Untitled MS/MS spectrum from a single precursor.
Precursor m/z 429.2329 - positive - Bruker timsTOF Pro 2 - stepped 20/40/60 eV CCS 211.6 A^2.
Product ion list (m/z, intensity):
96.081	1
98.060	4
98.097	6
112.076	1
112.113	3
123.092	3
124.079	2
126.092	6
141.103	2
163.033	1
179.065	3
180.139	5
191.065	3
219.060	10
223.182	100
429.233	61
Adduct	[M+H]+
Neutral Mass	428.2246
Precursor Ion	C23H33N4O2S+
Fragments	223.182 C13H23N2O+; 219.060 C11H11N2OS+; 180.139 C11H18NO+; 126.092 C7H12NO+; 98.097 C6H12N+
Formula	C23H32N4O2S
Rdbe	10
Groups	amide; tertiary amine; benzene ring; piperidine; thiazole
Smiles	CCN(C(=O)CN1CCCC(C(=O)NC2CCCCC2)C1)c1nc2ccccc2s1
